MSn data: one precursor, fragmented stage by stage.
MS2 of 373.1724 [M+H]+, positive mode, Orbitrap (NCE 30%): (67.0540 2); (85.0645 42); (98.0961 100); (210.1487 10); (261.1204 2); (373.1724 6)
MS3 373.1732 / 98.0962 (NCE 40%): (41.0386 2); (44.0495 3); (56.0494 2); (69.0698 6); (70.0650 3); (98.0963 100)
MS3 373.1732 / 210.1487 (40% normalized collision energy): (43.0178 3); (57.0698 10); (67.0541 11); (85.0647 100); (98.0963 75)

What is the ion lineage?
C18H24F3N2O3+, minus C12H12F3NO3 gives C6H12N+
C18H24F3N2O3+, minus C6H4F3NO gives C12H20NO2+
1. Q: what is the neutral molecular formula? C18H23F3N2O3
2. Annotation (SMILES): O=C(C1CCCCO1)N1CCC(COc2cccc(C(F)(F)F)n2)CC1
